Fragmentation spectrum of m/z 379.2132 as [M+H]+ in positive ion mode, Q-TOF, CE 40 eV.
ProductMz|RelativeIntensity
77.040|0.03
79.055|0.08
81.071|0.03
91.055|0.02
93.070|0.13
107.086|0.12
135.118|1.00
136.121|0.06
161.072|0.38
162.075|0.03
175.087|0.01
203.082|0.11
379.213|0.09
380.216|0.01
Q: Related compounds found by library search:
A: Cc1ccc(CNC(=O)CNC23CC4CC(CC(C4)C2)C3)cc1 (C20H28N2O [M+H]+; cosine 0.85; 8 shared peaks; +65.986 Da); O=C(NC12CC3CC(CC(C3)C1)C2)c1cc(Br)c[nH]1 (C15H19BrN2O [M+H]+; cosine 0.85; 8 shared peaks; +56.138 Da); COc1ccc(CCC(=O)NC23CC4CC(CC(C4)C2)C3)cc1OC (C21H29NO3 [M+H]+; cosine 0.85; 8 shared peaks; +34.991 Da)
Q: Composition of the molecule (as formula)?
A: C22H26N4O2
Q: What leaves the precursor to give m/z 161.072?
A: C13H18N2O
Q: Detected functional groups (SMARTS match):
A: nitrile, pyridine
Q: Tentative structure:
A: Cc1[nH]c(=O)c(C#N)c(C)c1CCc1nc(C23CC4CC(CC(C4)C2)C3)no1
